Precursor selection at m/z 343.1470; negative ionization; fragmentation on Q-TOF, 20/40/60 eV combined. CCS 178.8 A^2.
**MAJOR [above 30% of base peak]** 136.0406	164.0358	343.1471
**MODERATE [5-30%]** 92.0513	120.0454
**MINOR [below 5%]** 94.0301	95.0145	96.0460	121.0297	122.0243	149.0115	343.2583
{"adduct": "[M-H]-", "fragments": "164.0358 C8H6NO3-; 136.0406 C7H6NO2-; 120.0454 C7H6NO-", "formula": "C19H21FN2O3", "smiles": "Cc1cc(O)cc(=O)n1CC(=O)N1CCC(Cc2ccc(F)cc2)C1"}
